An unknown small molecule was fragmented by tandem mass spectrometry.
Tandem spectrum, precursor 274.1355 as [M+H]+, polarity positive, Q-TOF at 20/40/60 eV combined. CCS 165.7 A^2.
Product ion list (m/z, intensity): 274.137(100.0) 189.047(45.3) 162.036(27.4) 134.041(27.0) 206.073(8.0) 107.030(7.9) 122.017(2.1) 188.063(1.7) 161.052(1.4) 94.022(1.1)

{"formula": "C15H16FN3O", "smiles": "O=C(NC1CCCC1)c1cc(F)ccc1-n1ccnc1"}
